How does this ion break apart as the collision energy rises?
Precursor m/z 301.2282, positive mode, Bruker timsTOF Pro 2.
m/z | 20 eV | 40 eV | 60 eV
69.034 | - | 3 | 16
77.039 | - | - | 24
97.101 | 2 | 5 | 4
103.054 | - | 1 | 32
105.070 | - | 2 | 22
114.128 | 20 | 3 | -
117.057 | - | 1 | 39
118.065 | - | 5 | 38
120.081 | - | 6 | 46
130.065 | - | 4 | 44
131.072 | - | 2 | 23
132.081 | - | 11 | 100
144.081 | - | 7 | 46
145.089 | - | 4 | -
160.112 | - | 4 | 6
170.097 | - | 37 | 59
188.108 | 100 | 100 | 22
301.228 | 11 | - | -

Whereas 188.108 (C12H14NO+) is the most intense fragment under gentle conditions, 132.081 (C9H10N+) prevails under harsh ones.
Adduct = [M+H]+
Fragments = 188.108 C12H14NO+, 170.097 C12H12N+, 144.081 C10H10N+, 132.081 C9H10N+, 131.072 C9H9N+, 130.065 C9H8N+, 120.081 C8H10N+, 118.065 C8H8N+
Formula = C19H28N2O
Name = 1-(3-{1-[(cyclohexylmethyl)amino]ethyl}phenyl)pyrrolidin-2-one
Smiles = CC(NCC1CCCCC1)c1cccc(N2CCCC2=O)c1
